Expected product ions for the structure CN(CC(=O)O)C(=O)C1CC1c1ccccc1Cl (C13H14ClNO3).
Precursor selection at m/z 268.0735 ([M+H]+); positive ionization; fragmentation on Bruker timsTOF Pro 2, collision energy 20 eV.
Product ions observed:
   mass/charge         height     assignment
--------------------------------------------
       179.027            100      C10H8ClO+
       144.058             74
       143.050              8        C10H7O+
       151.031              4        C9H8Cl+
       161.016              2       C10H6Cl+
